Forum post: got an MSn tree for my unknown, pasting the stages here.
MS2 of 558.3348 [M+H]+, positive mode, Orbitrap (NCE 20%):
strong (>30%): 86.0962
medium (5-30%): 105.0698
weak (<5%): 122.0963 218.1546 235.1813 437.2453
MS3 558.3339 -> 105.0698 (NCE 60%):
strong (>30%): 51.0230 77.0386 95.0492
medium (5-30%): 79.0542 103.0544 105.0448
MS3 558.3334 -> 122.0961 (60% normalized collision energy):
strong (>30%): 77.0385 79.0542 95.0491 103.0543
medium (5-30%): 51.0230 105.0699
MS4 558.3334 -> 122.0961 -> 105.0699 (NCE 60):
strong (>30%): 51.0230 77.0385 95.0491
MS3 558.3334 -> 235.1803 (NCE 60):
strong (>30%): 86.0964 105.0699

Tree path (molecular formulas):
C34H44N3O4+ -(C26H35N3O4)-> C8H9+
C34H44N3O4+ -(C26H32N2O4)-> C8H12N+ -(H3N)-> C8H9+
C34H44N3O4+ -(C20H21NO3)-> C14H23N2O+
formula	C34H43N3O4
class	Amino acids, peptides, and analogues
smiles	c1(-c2ccccc2)ccc(CCCC(CC(=O)NO)C(=O)NC(C(=O)NC(C)c2ccccc2)C(C)(C)C)cc1C
